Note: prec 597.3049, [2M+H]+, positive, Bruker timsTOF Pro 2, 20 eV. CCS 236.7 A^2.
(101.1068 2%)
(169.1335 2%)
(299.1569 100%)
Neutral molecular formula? C15H20F2N2O2. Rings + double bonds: 6. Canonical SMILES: CC1CN(C(=O)CCCOc2ccc(F)cc2F)CCN1.
